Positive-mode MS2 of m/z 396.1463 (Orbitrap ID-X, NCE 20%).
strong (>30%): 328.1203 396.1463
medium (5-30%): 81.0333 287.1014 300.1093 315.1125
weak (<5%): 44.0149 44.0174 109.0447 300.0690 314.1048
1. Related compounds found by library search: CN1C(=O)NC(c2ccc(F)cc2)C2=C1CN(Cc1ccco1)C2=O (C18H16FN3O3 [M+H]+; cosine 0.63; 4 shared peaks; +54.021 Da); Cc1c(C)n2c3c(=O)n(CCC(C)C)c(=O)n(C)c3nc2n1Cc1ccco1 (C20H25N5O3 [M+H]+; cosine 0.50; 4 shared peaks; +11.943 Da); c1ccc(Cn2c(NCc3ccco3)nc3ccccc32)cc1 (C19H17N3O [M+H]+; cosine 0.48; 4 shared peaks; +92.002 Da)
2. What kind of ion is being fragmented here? [M+H]+
3. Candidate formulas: C20H18FN5O3 (-0.9 ppm), C13H23F5N3O3P (-1.8 ppm), C17H27F2NO3S2 (-2.6 ppm), C11H26FN3O9S (+4.2 ppm); 62 CHNOPSFCl formulas within 5 ppm
4. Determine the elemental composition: C20H18FN5O3
5. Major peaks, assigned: 328.1203 C16H15FN5O2+, 314.1048 C15H13FN5O2+, 300.1093 C14H14N5O3+, 287.1014 C13H13N5O3+, 81.0333 C5H5O+
6. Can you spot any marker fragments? 109.0447 = fluorobenzyl
7. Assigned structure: C(c1ccccc1F)n1c(=O)c2c(nc3n2CCN3Cc2ccco2)n(C)c1=O
